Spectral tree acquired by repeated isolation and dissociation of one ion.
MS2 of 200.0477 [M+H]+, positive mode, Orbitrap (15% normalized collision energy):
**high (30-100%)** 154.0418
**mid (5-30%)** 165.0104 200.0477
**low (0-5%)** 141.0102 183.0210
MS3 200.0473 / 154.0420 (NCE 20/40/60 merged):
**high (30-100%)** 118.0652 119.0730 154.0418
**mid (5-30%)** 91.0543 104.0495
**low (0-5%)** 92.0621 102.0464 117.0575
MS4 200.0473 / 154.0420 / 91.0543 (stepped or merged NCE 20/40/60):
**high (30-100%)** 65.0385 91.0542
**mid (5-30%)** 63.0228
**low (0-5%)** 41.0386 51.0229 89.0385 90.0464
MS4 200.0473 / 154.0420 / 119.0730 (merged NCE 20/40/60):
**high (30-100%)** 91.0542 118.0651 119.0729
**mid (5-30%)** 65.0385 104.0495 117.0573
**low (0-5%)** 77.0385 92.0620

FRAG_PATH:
C9H11ClNO2+, minus CH2O2 gives C8H9ClN+, minus CH2ClN gives C7H7+
C9H11ClNO2+, minus CH2O2 gives C8H9ClN+, minus Cl gives C8H9N+
{"formula": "C9H10ClNO2", "class": "Organic acids and derivatives > Carboxylic acids and derivatives > Amino acids, peptides, and analogues", "name": "Fenclonine", "smiles": "NC(Cc1ccc(Cl)cc1)C(=O)O"}
